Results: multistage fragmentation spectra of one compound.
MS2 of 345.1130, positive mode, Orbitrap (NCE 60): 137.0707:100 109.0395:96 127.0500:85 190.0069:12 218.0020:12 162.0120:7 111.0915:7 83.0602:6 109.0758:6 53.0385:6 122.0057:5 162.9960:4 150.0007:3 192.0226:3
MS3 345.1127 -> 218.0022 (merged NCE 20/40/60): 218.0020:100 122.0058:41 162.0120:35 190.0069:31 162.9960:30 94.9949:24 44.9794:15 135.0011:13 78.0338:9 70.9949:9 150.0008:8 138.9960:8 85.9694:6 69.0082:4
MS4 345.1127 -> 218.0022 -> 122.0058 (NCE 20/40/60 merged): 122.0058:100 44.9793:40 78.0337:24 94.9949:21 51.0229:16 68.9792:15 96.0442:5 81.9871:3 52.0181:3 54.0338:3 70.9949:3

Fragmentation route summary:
C15H17N6O2S+ -(C6H13N3)-> C9H4N3O2S+
{"adduct": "[M+H]+", "formula": "C15H16N6O2S", "smiles": "CCn1nc(C)cc1C(=O)Nc1nc(-c2c[nH]c(C(N)=O)c2)cs1"}
